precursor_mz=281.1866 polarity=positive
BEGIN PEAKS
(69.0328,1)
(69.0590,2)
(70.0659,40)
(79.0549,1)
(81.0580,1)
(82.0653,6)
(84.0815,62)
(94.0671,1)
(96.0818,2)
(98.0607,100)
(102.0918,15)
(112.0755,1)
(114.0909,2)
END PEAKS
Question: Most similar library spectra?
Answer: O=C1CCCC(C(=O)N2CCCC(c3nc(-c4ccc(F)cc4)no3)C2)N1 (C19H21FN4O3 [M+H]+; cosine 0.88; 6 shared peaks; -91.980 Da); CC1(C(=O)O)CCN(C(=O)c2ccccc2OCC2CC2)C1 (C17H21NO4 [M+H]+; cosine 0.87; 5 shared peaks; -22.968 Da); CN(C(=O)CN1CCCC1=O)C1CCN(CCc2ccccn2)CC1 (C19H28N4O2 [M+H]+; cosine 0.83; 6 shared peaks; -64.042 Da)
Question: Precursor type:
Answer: [M+H]+
Question: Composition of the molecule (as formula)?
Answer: C15H24N2O3
Question: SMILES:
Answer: O=C1CCCC(C(=O)N2CCC(OCC3CC3)CC2)N1
Question: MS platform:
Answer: Bruker timsTOF Pro 2
Question: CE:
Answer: 60 eV
Question: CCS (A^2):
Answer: 173.2
